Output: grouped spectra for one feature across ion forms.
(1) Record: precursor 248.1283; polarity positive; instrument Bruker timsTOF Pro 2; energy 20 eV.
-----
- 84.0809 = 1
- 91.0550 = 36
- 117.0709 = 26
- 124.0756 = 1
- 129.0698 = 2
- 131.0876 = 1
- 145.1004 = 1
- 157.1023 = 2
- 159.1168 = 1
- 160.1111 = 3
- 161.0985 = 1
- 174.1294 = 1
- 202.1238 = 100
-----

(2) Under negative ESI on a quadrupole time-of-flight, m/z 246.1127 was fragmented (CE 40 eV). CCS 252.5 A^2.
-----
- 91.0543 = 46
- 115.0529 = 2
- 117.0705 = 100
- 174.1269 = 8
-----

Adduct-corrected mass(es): 247.1210 from 248.1283 as [M+H]+; 247.1200 from 246.1127 as [M-H]-.
What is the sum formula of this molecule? C14H17NO3. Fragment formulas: from the [M-H]- precursor, 174.1269 C12H16N-, 117.0705 C9H9-, 91.0543 C7H7-. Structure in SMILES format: O=C(O)C(=O)N1CCC(Cc2ccccc2)CC1.
